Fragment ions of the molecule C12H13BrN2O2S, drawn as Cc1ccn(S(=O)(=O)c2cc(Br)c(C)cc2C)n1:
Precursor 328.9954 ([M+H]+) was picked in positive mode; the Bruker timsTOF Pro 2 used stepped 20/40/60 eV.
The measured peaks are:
(77.0397; 8) "C6H5+"
(78.0474; 18)
(103.0548; 32) "C8H7+"
(104.0629; 54) "C8H8+"
(182.9812; 100) "C8H8Br+"
(200.9924; 3)
(210.9869; 13)
(246.9428; 31) "C8H8BrO2S+"
(328.9951; 10) "C12H14BrN2O2S+"
